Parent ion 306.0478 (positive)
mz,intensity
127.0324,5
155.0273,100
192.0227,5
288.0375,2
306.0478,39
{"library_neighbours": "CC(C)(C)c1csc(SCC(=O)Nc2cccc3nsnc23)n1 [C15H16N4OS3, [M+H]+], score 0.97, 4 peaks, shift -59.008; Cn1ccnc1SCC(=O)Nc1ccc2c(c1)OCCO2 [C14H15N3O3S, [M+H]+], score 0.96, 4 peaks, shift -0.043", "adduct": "[M+H]+", "candidate_formulas": "C12H11N5OS2 (+0.1 ppm), C8H16FNO6S2 (+0.7 ppm), C11H13ClFN3O2S (+1.4 ppm), C10H15Cl2F2NO3 (+2.7 ppm); 30 CHNOPSFCl formulas within 5 ppm", "formula": "C12H11N5OS2", "fragments": "192.0227 C8H6N3OS+; 155.0273 C6H7N2OS+; 127.0324 C5H7N2S+", "smiles": "Cn1ccnc1SCC(=O)Nc1cccc2nsnc12", "instrument": "Orbitrap ID-X", "collision_energy": "20% (normalized)"}
